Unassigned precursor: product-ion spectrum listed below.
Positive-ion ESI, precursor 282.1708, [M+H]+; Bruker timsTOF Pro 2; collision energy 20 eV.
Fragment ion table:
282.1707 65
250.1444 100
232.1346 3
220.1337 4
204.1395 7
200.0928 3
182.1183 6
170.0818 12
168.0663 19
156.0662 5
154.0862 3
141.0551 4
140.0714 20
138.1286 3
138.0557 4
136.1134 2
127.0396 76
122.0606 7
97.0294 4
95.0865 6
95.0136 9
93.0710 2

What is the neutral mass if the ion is [M+H]+? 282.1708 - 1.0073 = 281.1635 Da.
The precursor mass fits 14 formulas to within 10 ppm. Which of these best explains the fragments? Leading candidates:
C15H23NO4 +2.9 ppm, 96%
C13H25F2NOS +3.7 ppm, 78%
C10H24ClN5O2 +5.9 ppm, 50%
Unlike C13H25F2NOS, C15H23NO4 can explain m/z 140.0714, namely as C7H10NO2+.
Preferred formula C15H23NO4 -- +2.9 ppm, RDBE 5, strongest fragment support.
My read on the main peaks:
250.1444 C14H20NO3+, loss of methanol (CH4O)
170.0818 C8H12NO3+, loss of C7H12O
168.0663 C8H10NO3+, loss of C7H14O
140.0714 C7H10NO2+, loss of C8H14O2
127.0396 C6H7O3+, loss of C9H17NO
Structure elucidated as COC(=O)C1(C(=O)N2CCOCC(C3CCC3)C2)CC1; its formula is C15H23NO4.
Record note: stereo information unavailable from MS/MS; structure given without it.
